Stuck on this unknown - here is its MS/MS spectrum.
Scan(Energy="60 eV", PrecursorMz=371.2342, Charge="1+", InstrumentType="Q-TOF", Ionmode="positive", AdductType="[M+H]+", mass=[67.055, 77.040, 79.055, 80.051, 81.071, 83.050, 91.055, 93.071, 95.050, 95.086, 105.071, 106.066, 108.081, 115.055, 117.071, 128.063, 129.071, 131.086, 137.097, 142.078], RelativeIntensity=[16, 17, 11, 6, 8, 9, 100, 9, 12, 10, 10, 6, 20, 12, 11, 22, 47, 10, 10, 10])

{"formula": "C22H30N2O3", "groups": "urea, benzene ring", "smiles": "O=C(NCC1(c2ccccc2)CCOCC1)N1CC2(CCCO2)C1C1CC1"}
